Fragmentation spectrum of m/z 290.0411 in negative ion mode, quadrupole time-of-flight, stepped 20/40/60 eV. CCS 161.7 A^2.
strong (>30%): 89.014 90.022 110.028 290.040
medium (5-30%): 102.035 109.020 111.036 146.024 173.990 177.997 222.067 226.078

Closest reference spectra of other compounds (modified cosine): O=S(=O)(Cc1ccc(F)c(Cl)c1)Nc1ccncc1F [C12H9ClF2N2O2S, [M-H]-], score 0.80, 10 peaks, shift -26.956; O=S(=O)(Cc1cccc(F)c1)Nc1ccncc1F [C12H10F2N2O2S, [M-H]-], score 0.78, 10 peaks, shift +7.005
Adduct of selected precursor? [M-H]-
Formulas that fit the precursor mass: C21H6FN (-0.2 ppm), C13H10FN3O2S (+2.1 ppm), C11H12F2NO4P (+4.0 ppm); 48 CHNOPSFCl formulas within 10 ppm
Proposed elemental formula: C13H10FN3O2S
Annotated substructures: nitrile, sulfonamide, benzene ring, pyridine, aryl fluoride
Structure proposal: N#Cc1ccc(CS(=O)(=O)Nc2ncccc2F)cc1
